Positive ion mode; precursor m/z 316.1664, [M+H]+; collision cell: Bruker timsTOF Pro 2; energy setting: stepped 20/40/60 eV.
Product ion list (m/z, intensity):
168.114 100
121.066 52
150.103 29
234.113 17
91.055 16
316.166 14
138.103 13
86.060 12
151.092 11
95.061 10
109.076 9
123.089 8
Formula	C17H21N3O3
Smiles	COc1cccc(CC(=O)NC2CCOC2c2cnn(C)c2)c1
Name	2-(3-methoxyphenyl)-N-[(2R,3S)-2-(1-methyl-1H-pyrazol-4-yl)oxolan-3-yl]acetamide
